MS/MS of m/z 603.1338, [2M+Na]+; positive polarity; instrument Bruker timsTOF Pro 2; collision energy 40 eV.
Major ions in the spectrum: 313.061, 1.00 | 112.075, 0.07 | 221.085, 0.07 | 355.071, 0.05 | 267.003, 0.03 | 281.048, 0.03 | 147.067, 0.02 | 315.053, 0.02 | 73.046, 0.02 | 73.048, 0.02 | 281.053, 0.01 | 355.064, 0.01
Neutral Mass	290.0725
Formula	C14H14N2O3S
Smiles	O=C(OCCN1CCCC1=O)c1cnc2ccsc2c1
